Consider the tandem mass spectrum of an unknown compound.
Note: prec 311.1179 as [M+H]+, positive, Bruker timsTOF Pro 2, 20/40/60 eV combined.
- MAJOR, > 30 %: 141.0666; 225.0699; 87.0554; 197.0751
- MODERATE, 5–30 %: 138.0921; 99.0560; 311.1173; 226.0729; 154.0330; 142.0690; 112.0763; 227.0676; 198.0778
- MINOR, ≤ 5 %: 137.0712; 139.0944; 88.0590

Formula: C13H18N4O3S
Groups: amide; imide; urea; thioether; pyrimidine
Smiles: CCCc1cc(O)nc(SC(C)C(=O)N2CCNC2=O)n1
